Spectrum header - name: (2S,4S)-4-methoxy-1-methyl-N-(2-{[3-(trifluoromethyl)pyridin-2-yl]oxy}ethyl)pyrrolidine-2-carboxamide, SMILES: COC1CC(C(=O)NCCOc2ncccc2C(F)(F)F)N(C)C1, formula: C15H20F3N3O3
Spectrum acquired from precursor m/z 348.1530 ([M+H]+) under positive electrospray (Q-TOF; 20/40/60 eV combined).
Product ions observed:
m/z (Th), Int. (%), assignment
82.066, 57, C5H8N+
114.092, 100, C6H12NO+
185.129, 26, C9H17N2O2+
348.153, 30, C15H21F3N3O3+
CCS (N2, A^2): 175.0
